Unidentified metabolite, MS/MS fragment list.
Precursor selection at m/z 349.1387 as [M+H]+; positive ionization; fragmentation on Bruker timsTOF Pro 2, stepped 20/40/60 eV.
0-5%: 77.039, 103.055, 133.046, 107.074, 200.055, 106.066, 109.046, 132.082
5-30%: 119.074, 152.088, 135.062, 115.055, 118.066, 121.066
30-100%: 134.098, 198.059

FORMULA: C18H21FN2O2S
SMILES: S(=O)(=O)(NC)c1ccc(C(C)NC2(c3cccc(F)c3)CC2)cc1
